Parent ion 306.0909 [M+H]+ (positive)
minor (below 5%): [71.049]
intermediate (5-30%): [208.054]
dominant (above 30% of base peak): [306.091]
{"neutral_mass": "305.0834", "formula": "C14H15N3O3S", "precursor_ion": "C14H16N3O3S+", "smiles": "COc1ccc(-c2nnc(NC(=O)C3CCCO3)s2)cc1", "instrument": "Orbitrap ID-X", "collision_energy": "15% (normalized)"}
